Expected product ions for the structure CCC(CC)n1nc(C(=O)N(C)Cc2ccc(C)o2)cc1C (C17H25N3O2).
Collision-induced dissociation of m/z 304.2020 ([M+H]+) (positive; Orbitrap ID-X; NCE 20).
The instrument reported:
**tall [30-100%]** 95.0488 197.1283 210.1600
**medium [5-30%]** 140.0816
**short [0-5%]** 263.1180
